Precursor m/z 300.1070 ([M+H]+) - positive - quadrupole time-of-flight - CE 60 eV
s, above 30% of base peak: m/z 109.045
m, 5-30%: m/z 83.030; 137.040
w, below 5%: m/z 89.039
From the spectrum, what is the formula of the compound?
C14H18FNO3S
Structural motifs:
amide; benzene ring; aryl fluoride
SMILES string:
Cc1cc(F)ccc1C(=O)N1CCC(C)S(=O)(=O)CC1
